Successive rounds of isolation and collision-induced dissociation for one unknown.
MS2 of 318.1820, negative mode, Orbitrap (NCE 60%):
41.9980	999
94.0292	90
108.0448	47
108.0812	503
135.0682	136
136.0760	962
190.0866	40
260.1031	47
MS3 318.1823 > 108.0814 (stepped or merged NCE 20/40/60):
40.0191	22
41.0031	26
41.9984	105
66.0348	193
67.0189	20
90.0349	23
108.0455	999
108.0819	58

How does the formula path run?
C17H24N3O3- -(C10H14N2O3)-> C7H10N-
1. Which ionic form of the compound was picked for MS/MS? [M-H]-
2. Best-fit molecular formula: C17H25N3O3
3. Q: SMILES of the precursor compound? CC(C)CC1C(=O)NCCN1C(=O)c1cc(C(C)C)[nH]c(=O)c1
